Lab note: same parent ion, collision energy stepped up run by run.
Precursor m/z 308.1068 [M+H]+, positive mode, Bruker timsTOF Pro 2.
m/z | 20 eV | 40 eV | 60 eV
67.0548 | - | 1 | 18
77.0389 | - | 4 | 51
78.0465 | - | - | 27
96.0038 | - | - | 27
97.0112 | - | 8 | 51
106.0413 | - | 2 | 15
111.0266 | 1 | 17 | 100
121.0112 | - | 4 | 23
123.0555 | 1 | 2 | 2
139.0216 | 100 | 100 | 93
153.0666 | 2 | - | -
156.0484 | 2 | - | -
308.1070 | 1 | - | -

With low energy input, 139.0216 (C7H7OS+) is the prominent product ion; with high energy input, 111.0266 (C6H7S+) is.
Question: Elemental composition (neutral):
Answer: C14H17N3O3S
Question: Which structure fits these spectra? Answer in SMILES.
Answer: CCc1ccsc1C(=O)NC1(c2ncon2)CCOCC1
